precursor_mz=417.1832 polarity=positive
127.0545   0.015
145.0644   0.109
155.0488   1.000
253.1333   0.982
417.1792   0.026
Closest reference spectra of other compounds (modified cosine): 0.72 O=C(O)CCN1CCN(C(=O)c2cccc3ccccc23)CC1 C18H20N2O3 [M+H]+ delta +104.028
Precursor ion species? [M+H]+
Candidate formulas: C19H26F2N2O6 (+0.1 ppm), C23H21FN6O (-0.4 ppm), C21H31F2O2PS (+2.1 ppm), C16H27F3N2O7 (-2.7 ppm), C12H23F3N8O5 (+3.8 ppm); 72 CHNOPSFCl formulas within 5 ppm
Give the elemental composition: C23H21FN6O
Annotated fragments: 253.1333 C16H17N2O+; 155.0488 C11H7O+
Which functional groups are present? amide, tertiary amine, benzene ring, piperazine, aryl fluoride
Deduced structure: O=C(c1cccc2ccccc12)N1CCN(Cc2nnnn2-c2cccc(F)c2)CC1
Which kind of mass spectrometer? Orbitrap ID-X
Collision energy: merged NCE 15/20/60
